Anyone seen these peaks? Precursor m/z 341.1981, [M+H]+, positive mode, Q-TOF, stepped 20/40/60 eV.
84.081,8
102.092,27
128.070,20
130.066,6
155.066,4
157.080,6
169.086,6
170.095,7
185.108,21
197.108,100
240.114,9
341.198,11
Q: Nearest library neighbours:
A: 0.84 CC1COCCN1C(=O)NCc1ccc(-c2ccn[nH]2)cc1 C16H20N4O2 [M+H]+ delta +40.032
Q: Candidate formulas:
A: C12H24N10S (+0.6 ppm), C11H26ClFN8O (+1.8 ppm), C10H26FN8O2P (+2.3 ppm), C19H24N4O2 (+2.6 ppm), C16H34ClO3P (-7.6 ppm); 37 CHNOPSFCl formulas within 10 ppm
Q: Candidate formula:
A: C19H24N4O2
Q: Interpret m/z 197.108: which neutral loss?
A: C6H12N2O2
Q: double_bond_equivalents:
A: 10
Q: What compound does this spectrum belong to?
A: N-{[4-(3-cyclopropyl-1H-pyrazol-1-yl)phenyl]methyl}-2-(hydroxymethyl)pyrrolidine-1-carboxamide
Q: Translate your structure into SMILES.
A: O=C(NCc1ccc(-n2ccc(C3CC3)n2)cc1)N1CCCC1CO
